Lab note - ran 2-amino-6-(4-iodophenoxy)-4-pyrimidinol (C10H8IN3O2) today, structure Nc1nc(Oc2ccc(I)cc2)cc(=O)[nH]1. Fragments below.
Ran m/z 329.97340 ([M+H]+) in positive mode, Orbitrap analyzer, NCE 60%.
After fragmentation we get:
68.01287 26, 94.04108 48, 118.05233 21, 121.02820 61, 146.07111 32, 161.04698 100, 162.06606 21, 175.07404 20
